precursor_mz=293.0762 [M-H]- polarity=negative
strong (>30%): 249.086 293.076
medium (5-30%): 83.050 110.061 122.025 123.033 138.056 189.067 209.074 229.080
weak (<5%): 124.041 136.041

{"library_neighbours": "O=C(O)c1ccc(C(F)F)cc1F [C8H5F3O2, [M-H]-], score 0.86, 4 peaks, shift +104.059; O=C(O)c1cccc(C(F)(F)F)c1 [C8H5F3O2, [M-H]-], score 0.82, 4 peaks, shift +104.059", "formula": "C11H13F3N2O4", "smiles": "O=C(NC1CCN(CC(F)(F)F)C1=O)C1(C(=O)O)CC1", "instrument": "Bruker timsTOF Pro 2", "collision_energy": "stepped 20/40/60 eV"}
